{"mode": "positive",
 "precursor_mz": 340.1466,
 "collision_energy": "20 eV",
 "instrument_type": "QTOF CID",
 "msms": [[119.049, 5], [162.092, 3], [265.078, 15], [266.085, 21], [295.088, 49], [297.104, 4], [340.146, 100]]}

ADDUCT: [M+H]+
NEUTRAL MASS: 339.1383
PRECURSOR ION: C19H19FN3O2+
FRAGMENTS: 297.104 C17H14FN2O2+, 295.088 C17H12FN2O2+, 266.085 C16H11FN2O+, 265.078 C16H10FN2O+, 119.049 C8H7O+
NEUTRAL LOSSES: C2H7N (dimethylamine or ethylamine) to 295.088
FORMULA: C19H18FN3O2
RDBE: 12
GROUPS: amide; tertiary amine; benzene ring; aryl fluoride
SMILES: CN(C)Cc1cccc(C(=O)Nc2cc(-c3ccccc3F)on2)c1
